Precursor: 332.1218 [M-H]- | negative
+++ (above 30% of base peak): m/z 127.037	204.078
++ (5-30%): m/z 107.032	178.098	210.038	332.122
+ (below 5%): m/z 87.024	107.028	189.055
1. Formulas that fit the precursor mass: C17H17F2N3O2 (+0.6 ppm), C11H19N5O7 (+1.9 ppm), C23H15N3 (+7.4 ppm); 54 CHNOPSFCl formulas within 10 ppm
2. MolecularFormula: C17H17F2N3O2
3. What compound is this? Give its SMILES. c1(CN(C)C(=O)CNC(=O)Cc2ccc(F)c(F)c2)ccncc1
4. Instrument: Bruker timsTOF Pro 2
5. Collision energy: 20/40/60 eV combined
6. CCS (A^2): 174.9
